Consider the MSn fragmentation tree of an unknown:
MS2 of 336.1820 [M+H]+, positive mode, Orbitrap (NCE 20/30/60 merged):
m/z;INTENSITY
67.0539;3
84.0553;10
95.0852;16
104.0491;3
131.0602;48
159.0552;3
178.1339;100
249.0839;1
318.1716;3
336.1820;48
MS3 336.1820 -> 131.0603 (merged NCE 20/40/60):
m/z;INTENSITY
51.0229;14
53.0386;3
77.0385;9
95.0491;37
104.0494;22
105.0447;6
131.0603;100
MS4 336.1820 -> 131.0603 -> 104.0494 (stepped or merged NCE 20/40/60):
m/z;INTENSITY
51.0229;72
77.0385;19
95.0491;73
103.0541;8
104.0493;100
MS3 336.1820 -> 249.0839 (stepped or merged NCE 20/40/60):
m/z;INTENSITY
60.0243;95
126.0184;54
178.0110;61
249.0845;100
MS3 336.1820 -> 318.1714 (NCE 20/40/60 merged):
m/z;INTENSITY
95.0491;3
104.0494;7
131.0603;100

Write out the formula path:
C19H22N5O+ -(C11H15N3O)-> C8H7N2+ -(CHN)-> C7H6N+
C19H22N5O+ -(H2O)-> C19H20N5+
Formula	C19H21N5O
Smiles	O=C(Cc1[nH]nc2ccccc12)Nc1cc(C2CC3CCC2C3)[nH]n1
